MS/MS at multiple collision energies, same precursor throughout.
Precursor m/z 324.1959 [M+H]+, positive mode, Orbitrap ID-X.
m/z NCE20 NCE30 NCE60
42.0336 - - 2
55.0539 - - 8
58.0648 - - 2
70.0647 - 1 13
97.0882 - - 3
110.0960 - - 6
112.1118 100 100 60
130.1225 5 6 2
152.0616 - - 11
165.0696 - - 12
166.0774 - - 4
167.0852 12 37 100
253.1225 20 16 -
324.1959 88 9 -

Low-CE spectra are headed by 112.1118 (C7H14N+); high-CE spectra are headed by 167.0852 (C13H11+).
{"fragments": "253.1225 C17H17O2+; 167.0852 C13H11+; 165.0696 C13H9+; 112.1118 C7H14N+; 70.0647 C4H8N+", "formula": "C21H25NO2", "smiles": "CC(CN1CCCC1)OC(=O)C(c1ccccc1)c1ccccc1"}
